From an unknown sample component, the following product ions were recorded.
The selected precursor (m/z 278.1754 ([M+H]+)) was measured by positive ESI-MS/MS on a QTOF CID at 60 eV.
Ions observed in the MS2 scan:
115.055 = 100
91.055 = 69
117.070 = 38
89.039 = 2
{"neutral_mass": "277.1678", "precursor_ion": "C16H24NO3+", "fragments": "117.070 C9H9+, 115.055 C9H7+, 91.055 C7H7+", "diagnostic_ions": "91.055 = benzyl/tropylium", "formula": "C16H23NO3", "rdbe": "6", "groups": "alcohol; tertiary amine; benzene ring; morpholine", "name": "{4-[(3,4-dihydro-1H-2-benzopyran-5-yl)methyl]-5-methylmorpholin-2-yl}methanol", "smiles": "CC1COC(CO)CN1Cc1cccc2c1CCOC2"}
